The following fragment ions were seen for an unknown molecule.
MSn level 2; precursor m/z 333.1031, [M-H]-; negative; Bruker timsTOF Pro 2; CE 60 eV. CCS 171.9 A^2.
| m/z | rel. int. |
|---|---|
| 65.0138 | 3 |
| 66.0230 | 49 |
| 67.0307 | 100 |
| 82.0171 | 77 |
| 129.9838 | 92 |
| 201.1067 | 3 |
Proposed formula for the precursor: C15H17N4O3S-
The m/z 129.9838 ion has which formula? C3H2N2O2S-
Product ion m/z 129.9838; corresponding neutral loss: C12H15N2O
Deduce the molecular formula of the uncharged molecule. C15H18N4O3S
How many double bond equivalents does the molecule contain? 9
Annotated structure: O=C(c1cccc(NS(=O)(=O)c2cn[nH]c2)c1)N1CCCCC1
What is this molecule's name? N-[3-(piperidine-1-carbonyl)phenyl]-1H-pyrazole-4-sulfonamide
